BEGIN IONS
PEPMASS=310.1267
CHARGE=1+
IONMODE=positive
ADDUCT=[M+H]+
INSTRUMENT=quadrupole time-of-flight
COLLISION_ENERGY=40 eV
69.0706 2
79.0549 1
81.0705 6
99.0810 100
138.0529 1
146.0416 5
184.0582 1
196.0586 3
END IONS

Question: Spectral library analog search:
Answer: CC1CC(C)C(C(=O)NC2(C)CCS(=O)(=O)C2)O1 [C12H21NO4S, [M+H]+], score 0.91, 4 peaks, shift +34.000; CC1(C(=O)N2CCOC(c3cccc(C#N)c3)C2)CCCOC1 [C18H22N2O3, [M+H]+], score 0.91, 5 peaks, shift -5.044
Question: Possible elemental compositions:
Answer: C13H18F3NO4 (+2.0 ppm), C15H19NO6 (-5.9 ppm), C13H19ClF3N3 (-8.2 ppm), C12H24NO4PS (+9.9 ppm); 34 CHNOPSFCl formulas within 10 ppm
Question: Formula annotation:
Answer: C13H18F3NO4
Question: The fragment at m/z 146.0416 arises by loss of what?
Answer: C7H13FO3
Question: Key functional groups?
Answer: carboxylic acid, amide, pyrrolidine, trifluoromethyl
Question: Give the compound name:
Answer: 1-(3-methyloxane-3-carbonyl)-3-(trifluoromethyl)pyrrolidine-3-carboxylic acid
Question: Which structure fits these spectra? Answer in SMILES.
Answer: CC1(C(=O)N2CCC(C(=O)O)(C(F)(F)F)C2)CCCOC1
